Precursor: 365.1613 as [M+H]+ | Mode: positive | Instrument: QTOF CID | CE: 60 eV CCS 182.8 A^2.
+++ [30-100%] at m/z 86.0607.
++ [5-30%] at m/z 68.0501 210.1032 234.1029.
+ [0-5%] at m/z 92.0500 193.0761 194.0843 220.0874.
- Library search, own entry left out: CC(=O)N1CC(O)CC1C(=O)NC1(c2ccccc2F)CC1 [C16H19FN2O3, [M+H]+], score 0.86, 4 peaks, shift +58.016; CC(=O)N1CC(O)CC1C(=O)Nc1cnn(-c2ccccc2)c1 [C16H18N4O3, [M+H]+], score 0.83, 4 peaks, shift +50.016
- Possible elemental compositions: C20H20N4O3 (+1.3 ppm), C17H27ClF2N2S (-3.1 ppm), C12H24N6O5S (+3.1 ppm), C15H21ClN8O (+3.7 ppm), C12H24F4N4O2S (-4.4 ppm); 85 CHNOPSFCl formulas within 10 ppm
- Assigned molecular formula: C20H20N4O3
- Which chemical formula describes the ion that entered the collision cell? C20H21N4O3+
- Assign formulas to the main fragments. 210.1032 C13H12N3+; 86.0607 C4H8NO+; 68.0501 C4H6N+
- What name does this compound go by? (2R,4R)-1-acetyl-N-[2-(1H-1,3-benzodiazol-2-yl)phenyl]-4-hydroxypyrrolidine-2-carboxamide
- Tentative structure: CC(=O)N1CC(O)CC1C(=O)Nc1ccccc1-c1nc2ccccc2[nH]1
